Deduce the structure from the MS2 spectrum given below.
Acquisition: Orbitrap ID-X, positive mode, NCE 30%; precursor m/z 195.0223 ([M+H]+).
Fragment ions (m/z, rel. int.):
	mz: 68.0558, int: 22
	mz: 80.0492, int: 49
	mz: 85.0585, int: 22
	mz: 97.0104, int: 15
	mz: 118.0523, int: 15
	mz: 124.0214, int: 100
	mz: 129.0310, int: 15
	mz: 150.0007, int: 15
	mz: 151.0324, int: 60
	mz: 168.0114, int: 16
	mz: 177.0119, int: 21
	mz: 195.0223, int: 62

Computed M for [M+H]+: 195.0223 - 1.0073 = 194.0150
Within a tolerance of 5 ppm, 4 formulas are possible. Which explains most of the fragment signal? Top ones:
C8H6N2O2S +0.1 ppm, 83%
C7H8ClFO3 +2.2 ppm, 17%
C8H3F5 -2.4 ppm, 0%
C6H8FO4P +3.1 ppm, 0%
In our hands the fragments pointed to C8H6N2O2S: +0.1 ppm, RDBE 7.
Identify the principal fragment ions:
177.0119 C8H5N2OS+, loss of water (H2O)
151.0324 C7H7N2S+, loss of carbon dioxide (CO2)
Parts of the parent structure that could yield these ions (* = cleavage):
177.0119 *C(=O)c1ccc(-c2cn[nH]c2)s1
151.0324 *c1ccc(-c2cn[nH]c2)s1
With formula C8H6N2O2S, the structure that explains the spectrum is O=C(O)c1ccc(-c2cn[nH]c2)s1.
